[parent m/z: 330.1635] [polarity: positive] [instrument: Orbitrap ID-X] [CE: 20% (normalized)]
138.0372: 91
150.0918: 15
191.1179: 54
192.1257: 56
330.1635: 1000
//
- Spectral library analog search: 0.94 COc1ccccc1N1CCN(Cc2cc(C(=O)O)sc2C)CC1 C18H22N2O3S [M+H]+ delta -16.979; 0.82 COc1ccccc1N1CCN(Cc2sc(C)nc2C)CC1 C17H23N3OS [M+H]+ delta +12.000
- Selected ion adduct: [M+H]+
- What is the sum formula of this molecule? C18H23N3OS
- Which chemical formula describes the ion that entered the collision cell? C18H24N3OS+
- Precursor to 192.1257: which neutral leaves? C7H8NS
- Substructures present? methoxy; tertiary amine; aniline nitrogen; benzene ring; piperazine; thiazole
- Compound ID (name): 1-[(2-cyclopropyl-1,3-thiazol-4-yl)methyl]-4-(3-methoxyphenyl)piperazine
- Inferred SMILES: O(C)c1cccc(N2CCN(Cc3csc(C4CC4)n3)CC2)c1
